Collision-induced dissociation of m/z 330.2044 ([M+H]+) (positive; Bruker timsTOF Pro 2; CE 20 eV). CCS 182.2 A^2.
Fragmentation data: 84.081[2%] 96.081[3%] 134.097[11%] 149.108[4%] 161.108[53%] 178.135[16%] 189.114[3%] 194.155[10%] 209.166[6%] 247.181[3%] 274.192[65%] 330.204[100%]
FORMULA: C16H23N7O
SMILES: CC1CC(CNC(=O)CC2CCC2)CN1c1ccc2nnnn2n1
NAME: 2-cyclobutyl-N-[(5-methyl-1-{[1,2,3,4]tetrazolo[1,5-b]pyridazin-6-yl}pyrrolidin-3-yl)methyl]acetamide
